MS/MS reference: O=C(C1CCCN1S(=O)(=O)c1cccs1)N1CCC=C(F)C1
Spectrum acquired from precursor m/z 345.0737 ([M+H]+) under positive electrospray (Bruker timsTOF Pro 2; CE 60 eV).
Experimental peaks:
70.9956 6
82.9958 39
90.9678 2
98.9906 80
146.9573 100 C4H3O2S2+
CCS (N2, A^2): 170.6
